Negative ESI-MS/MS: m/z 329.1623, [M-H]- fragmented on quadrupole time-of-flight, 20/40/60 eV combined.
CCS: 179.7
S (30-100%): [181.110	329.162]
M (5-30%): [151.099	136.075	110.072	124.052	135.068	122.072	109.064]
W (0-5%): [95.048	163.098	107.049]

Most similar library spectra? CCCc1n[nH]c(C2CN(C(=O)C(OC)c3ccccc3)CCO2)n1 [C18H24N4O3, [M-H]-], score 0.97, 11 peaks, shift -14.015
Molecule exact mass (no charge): 330.1692
From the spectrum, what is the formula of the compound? C17H22N4O3
Calculated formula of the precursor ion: C17H21N4O3-
What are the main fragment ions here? 181.110 C8H13N4O-, 151.099 C7H11N4-, 136.075 C8H10NO-, 124.052 C5H6N3O-, 110.072 C5H8N3-
The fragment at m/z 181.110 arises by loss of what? C9H8O2
In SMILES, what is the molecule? CCc1n[nH]c(C2CN(C(=O)C(OC)c3ccccc3)CCO2)n1
Name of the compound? 1-[2-(3-ethyl-1H-1,2,4-triazol-5-yl)morpholin-4-yl]-2-methoxy-2-phenylethan-1-one
